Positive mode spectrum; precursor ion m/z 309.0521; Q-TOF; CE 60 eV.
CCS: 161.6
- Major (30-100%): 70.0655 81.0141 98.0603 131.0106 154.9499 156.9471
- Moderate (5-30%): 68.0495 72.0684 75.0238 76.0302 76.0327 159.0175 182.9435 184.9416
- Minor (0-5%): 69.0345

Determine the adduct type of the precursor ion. [M+H]+
Neutral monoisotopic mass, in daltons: 308.0442
Elemental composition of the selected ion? C11H12F3N2O3S+
Which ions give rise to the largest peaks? 131.0106 C6H2F3+; 98.0603 C5H8NO+; 70.0655 C4H8N+
Fragment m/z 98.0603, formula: C5H8NO+
From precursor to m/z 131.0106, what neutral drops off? C5H10N2O3S
What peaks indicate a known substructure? 70.0655 = pyrrolinium (proline/pyrrolidine immonium)
Elemental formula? C11H11F3N2O3S
RDB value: 6
Which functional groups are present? lactam, sulfonamide, benzene ring, aryl fluoride
Identify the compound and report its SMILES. CN1CC(NS(=O)(=O)c2cc(F)c(F)c(F)c2)CC1=O
